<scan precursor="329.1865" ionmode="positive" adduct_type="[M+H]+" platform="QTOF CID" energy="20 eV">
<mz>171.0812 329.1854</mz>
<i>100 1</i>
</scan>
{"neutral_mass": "328.1787", "formula": "C19H24N2O3", "fragments": "171.0812 C12H11O+", "groups": "amide; methoxy; tertiary amine; benzene ring; pyrrolidine", "smiles": "COCC1(C(N)=O)CCCN1Cc1ccc2cc(OC)ccc2c1"}
